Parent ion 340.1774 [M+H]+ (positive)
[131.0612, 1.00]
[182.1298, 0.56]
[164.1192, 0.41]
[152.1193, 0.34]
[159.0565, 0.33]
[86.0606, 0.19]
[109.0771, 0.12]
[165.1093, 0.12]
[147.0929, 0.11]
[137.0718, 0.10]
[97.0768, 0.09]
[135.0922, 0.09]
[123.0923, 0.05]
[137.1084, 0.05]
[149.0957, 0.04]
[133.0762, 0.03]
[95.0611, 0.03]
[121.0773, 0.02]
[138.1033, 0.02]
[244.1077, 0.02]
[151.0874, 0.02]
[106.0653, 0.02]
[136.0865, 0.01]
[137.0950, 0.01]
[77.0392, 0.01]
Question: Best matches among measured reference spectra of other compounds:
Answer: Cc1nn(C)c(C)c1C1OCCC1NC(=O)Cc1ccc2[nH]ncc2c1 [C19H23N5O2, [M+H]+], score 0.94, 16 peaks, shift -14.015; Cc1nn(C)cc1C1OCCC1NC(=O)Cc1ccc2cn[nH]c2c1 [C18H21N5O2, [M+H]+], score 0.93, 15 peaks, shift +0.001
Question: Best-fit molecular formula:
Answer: C18H21N5O2
Question: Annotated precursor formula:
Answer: C18H22N5O2+
Question: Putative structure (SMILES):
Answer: Cc1c(C2OCCC2NC(=O)Cc2ccc3cn[nH]c3c2)cnn1C
Question: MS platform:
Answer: Bruker timsTOF Pro 2
Question: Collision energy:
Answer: 40 eV
Question: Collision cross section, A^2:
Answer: 173.3
